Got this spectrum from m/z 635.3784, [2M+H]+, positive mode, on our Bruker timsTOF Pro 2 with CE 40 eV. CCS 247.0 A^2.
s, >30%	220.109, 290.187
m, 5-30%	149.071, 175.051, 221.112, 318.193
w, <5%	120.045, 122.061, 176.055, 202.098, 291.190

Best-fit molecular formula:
C16H23N5O2
Peak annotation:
318.193 C16H24N5O2+
In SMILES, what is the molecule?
CCN(C(=O)c1ccc(OC)c(-n2cnnn2)c1)C(C)C(C)C
